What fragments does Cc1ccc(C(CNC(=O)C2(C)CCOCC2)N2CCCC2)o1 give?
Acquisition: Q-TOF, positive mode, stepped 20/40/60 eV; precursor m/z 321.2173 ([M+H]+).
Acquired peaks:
strong (>30%): 99.0807 [C6H11O+] 250.1444 [C14H20NO3+]
medium (5-30%): 69.0701 [C5H9+] 72.0811 [C4H10N+] 81.0701 [C6H9+] 127.0759 [C7H11O2+] 321.2178 [C18H29N2O3+]
weak (<5%): 79.0544 [C6H7+] 124.0760 [C7H10NO+]
CCS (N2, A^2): 179.0
